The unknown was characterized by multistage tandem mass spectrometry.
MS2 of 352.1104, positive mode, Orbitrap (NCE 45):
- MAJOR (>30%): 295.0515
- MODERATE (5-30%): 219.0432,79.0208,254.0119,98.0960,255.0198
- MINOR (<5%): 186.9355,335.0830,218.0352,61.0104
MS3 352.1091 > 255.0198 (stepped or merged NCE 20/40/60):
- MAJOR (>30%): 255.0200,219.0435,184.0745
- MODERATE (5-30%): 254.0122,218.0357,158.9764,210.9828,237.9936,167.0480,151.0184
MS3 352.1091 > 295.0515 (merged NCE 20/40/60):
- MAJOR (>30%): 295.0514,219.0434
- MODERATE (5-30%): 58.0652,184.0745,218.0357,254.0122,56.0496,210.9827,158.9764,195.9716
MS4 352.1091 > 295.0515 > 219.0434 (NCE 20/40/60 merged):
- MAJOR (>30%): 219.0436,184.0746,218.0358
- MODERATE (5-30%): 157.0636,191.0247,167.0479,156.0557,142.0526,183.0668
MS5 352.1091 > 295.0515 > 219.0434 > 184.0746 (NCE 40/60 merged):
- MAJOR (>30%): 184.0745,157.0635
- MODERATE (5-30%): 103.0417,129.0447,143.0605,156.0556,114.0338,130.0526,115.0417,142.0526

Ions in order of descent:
C16H20Cl2N5+ -(C6H11N)-> C10H9Cl2N4+
C16H20Cl2N5+ -(C3H7N)-> C13H13Cl2N4+ -(C3H5Cl)-> C10H8ClN4+ -(Cl)-> C10H8N4+
{"adduct": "[M+H]+", "formula": "C16H19Cl2N5", "smiles": "CC1CN(c2ncc(-c3cccc(Cl)c3Cl)c(N)n2)CC(C)N1"}
